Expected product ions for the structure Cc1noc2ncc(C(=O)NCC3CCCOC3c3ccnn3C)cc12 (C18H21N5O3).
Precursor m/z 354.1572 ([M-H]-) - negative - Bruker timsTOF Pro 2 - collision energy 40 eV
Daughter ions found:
+++ [>30%]: m/z 118.017 174.031 313.131
++ [5-30%]: m/z 91.031 133.040 134.012 135.020 146.012 146.047 148.028 186.032 201.055 230.096 286.120
+ [<5%]: m/z 89.015 106.030
CCS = 191.8
